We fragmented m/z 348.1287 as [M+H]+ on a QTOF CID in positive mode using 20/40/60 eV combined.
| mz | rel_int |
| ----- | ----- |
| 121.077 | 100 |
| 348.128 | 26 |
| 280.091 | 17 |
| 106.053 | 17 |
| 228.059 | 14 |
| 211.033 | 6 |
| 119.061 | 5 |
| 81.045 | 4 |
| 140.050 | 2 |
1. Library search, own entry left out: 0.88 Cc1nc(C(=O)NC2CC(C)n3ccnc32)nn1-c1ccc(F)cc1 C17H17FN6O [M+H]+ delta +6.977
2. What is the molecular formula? C19H17N5S
3. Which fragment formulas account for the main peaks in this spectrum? 280.091 C16H14N3S+, 121.077 C7H9N2+, 106.053 C6H6N2+
4. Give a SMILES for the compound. c1ccc(-c2csc3ncnc(N4CCCC4c4ncc[nH]4)c23)cc1
5. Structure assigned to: 2-(1-{5-phenylthieno[2,3-d]pyrimidin-4-yl}pyrrolidin-2-yl)-1H-imidazole
